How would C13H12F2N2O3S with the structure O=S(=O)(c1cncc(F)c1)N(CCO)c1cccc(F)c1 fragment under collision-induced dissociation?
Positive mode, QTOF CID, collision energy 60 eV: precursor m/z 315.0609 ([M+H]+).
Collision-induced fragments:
70.022;66
77.039;39
95.030;111
96.025;25
96.037;107
97.033;999
109.046;65
111.049;33
114.036;21
124.057;732
205.058;21
